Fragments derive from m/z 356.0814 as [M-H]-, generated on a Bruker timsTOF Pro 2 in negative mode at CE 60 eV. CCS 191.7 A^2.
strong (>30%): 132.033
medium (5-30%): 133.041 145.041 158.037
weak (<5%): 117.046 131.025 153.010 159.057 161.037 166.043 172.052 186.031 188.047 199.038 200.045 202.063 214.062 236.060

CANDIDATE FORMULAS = C18H16ClN3O3 (+1.8 ppm), C11H18F3N5OS2 (-5.1 ppm), C13H16ClF4N3O2 (+5.5 ppm), C13H14ClF2N7O (-8.3 ppm); 102 CHNOPSFCl formulas within 10 ppm
FORMULA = C18H16ClN3O3
RDBE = 12
GROUPS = amide, benzene ring, morpholine, imidazole, aryl chloride
SMILES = O=C(c1ccc2[nH]c(=O)[nH]c2c1)N1CCOC(c2ccc(Cl)cc2)C1
